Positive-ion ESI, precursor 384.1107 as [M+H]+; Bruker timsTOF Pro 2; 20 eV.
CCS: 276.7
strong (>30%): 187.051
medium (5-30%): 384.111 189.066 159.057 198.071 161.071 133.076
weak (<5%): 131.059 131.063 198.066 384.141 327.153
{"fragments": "189.066 C10H9N2O2+; 187.051 C10H7N2O2+; 161.071 C9H9N2O+; 133.076 C8H9N2+", "formula": "C20H18ClN3O3", "rdbe": "13", "groups": "amide, benzene ring, morpholine, aryl chloride", "smiles": "c1cc(Cl)ccc1C1CN(C(=O)Cn2c(=O)cnc3ccccc32)CCO1"}
